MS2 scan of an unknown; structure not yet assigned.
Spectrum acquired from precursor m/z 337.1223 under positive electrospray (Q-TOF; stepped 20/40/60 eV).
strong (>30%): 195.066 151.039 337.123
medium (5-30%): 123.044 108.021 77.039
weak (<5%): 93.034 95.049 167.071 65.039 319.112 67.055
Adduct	[M+H]+
Formula	C16H20N2O4S
Smiles	CCc1nc(NC(=O)c2ccc(OC)c(OCCO)c2)sc1C
